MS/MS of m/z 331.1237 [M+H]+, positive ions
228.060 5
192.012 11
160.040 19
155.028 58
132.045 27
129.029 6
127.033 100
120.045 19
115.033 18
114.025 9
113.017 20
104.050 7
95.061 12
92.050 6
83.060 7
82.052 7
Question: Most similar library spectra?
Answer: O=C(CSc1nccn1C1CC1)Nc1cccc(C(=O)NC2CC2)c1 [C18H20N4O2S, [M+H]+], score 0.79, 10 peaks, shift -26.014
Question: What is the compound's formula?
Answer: C16H18N4O2S
Question: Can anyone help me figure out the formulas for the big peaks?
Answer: 155.028 C6H7N2OS+, 132.045 C8H6NO+, 127.033 C5H7N2S+
Question: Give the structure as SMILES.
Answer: Cn1ccnc1SCC(=O)Nc1cccc(C(=O)NC2CC2)c1
Question: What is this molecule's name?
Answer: N-cyclopropyl-3-{2-[(1-methyl-1H-imidazol-2-yl)sulfanyl]acetamido}benzamide
Question: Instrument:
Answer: Bruker timsTOF Pro 2
Question: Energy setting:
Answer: 40 eV
Question: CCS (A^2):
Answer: 176.4
